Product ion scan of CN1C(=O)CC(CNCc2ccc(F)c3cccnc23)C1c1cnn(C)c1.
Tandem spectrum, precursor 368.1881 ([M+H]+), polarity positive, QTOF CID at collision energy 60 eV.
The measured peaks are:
133.0451; 104 / 134.0410; 80 / 140.0495; 55 / 159.0482; 46 / 160.0561; 1000
Collision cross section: 187.0
